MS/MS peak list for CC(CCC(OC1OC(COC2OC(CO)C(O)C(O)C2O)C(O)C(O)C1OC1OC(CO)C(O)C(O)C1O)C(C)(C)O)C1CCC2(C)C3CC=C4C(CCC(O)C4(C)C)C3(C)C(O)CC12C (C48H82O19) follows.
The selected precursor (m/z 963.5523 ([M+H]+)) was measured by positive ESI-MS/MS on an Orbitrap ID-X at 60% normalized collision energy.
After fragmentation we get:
tall [over 30%]: m/z 85.028 [C4H5O2+]
medium [5 to 30%]: m/z 61.028 [C2H5O2+] 69.033 [C4H5O+] 81.033 81.069 [C6H9+] 95.085 97.028 [C5H5O2+] 105.070 107.085 [C8H11+] 109.028 109.101 [C8H13+] 119.085 [C9H11+] 121.101 [C9H13+] 127.039 [C6H7O3+] 133.101 [C10H13+] 147.117
